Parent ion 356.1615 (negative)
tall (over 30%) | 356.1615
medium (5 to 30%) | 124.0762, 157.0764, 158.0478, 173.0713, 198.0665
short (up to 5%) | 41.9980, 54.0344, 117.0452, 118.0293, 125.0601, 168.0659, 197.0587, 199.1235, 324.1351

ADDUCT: [M-H]-
FORMULA: C19H23N3O4
FRAGMENTS: 198.0665 C11H8N3O-; 173.0713 C10H9N2O-; 168.0659 C8H10NO3-; 158.0478 C9H6N2O-; 157.0764 C10H9N2-; 124.0762 C7H10NO-; 41.9980 CNO-
SMILES: COc1ccccc1-c1nn(C)cc1C(=O)NC1CCC(C(=O)O)CC1
INSTRUMENT: Orbitrap ID-X
COLLISION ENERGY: merged NCE 20/45/60
